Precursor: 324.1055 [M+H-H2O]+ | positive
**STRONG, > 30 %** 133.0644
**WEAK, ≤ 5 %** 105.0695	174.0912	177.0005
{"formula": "C19H19NO3S", "fragments": "133.0644 C9H9O+", "smiles": "Cc1ccc(C(=O)NCC(O)c2cc(-c3ccco3)cs2)c(C)c1", "instrument": "Orbitrap ID-X", "collision_energy": "NCE 30"}
